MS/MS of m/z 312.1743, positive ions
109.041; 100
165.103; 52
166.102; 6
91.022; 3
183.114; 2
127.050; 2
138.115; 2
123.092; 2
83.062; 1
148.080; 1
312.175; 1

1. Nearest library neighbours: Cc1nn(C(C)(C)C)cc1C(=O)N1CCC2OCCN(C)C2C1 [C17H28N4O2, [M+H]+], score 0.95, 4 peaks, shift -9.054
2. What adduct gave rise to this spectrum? [M+H]+
3. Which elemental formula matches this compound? C15H25N3O2S
4. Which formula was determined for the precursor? C15H26N3O2S+
5. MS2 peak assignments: 165.103 C9H13N2O+; 109.041 C5H5N2O+; 91.022 C3H7OS+
6. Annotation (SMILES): Cc1c(C(=O)N2CC(C)S(=O)C(C)C2)cnn1CC(C)C
7. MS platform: Bruker timsTOF Pro 2
8. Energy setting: 40 eV
9. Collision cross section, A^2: 174.2
